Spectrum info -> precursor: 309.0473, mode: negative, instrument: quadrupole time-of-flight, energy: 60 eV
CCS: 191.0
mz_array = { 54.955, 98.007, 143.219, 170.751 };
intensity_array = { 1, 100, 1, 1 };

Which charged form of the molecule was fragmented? [M-H]-. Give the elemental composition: C14H15ClN2O2S. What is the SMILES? COCC(NC(=O)c1csnc1C)c1ccc(Cl)cc1.
